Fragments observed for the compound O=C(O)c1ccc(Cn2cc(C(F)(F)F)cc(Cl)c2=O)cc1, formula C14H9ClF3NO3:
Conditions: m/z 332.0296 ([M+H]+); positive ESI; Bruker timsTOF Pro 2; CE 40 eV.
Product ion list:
77.039 <6>
79.055 <2>
107.050 <86>
135.044 <100>
